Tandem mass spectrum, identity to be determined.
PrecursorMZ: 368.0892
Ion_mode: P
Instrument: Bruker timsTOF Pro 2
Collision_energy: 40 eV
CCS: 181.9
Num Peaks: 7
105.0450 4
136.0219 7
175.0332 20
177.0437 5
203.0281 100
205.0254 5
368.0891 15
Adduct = [M+H]+
Formula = C19H17N3OS2
Smiles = C1CCN(C(=O)c2sc(-c3ccccn3)nc2C)c2ccccc2S1
